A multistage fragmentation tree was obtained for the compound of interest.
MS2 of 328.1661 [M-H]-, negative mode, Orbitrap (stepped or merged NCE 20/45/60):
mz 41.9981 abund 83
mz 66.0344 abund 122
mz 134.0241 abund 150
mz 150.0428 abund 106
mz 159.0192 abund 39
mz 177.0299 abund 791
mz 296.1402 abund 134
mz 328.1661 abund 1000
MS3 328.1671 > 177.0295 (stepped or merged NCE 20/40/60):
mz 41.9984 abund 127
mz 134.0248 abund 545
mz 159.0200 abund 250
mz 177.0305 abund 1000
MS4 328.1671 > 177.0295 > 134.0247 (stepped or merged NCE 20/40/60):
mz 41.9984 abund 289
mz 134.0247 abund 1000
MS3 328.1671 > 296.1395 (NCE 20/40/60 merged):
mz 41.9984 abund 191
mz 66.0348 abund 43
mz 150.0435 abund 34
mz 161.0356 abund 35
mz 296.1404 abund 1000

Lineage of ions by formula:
C18H22N3O3- -(C10H17N)-> C8H5N2O3- -(CHNO)-> C7H4NO2-
C18H22N3O3- -(CH4O)-> C17H18N3O2-
{"formula": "C18H23N3O3", "smiles": "COc1ccc(C(N)=O)cc1NC(=O)C(CC(C)C)n1cccc1"}
